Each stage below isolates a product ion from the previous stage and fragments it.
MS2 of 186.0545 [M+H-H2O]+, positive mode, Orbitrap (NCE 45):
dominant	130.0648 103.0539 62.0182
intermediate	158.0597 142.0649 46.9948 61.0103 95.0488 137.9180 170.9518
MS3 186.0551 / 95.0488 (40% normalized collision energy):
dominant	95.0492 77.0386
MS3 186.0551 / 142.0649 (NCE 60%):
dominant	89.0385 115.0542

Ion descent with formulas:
C11H8NO2+, minus CO2 gives C10H8N+
Formula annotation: C11H9NO3
State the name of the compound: 4-hydroxy-8-methylquinoline-3-carboxylic acid
Deduced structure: Cc1cccc2c(=O)c(C(=O)O)c[nH]c12
